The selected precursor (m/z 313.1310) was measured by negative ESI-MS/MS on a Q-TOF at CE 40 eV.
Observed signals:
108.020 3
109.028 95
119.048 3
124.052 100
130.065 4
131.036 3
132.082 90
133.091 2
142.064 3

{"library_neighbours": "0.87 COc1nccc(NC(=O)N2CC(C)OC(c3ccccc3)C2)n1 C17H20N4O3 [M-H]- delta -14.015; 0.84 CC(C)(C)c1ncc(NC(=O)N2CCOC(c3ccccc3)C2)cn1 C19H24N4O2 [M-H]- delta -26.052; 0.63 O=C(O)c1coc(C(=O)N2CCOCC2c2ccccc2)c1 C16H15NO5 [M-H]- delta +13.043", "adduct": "[M-H]-", "formula": "C16H18N4O3", "fragments": "142.064 C10H8N-, 132.082 C9H10N-, 130.065 C9H8N-, 124.052 C5H6N3O-, 108.020 C4H2N3O-", "groups": "methoxy; urea; benzene ring; morpholine; pyrimidine", "smiles": "COc1cc(NC(=O)N2CCOC(c3ccccc3)C2)ncn1"}
